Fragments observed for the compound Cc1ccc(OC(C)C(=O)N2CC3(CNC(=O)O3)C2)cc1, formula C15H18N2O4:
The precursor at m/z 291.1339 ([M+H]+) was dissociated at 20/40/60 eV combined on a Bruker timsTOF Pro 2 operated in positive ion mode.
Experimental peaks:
mass/charge, RelativeIntensity
135.0811, 100
91.0547, 43
129.0665, 34
184.0848, 22
155.0821, 18
107.0861, 17
291.1343, 12
183.0772, 7
85.0531, 6
100.0399, 4
115.0549, 4
84.0451, 4
CCS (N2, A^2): 174.7
